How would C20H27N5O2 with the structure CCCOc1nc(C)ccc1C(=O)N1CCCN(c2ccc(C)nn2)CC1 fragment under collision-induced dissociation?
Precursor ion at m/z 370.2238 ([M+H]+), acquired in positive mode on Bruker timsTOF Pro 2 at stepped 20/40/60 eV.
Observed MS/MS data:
**weak [0-5%]** 80.0505 [C5H6N+], 235.1928
**medium [5-30%]** 178.0873 [C10H12NO2+], 328.1784 [C17H22N5O2+], 193.1460 [C10H17N4+], 108.0453 [C6H6NO+], 150.1010 [C8H12N3+], 138.0561 [C7H8NO2+]
**strong [30-100%]** 370.2251 [C20H28N5O2+], 136.0404 [C7H6NO2+]
CCS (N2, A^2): 185.0
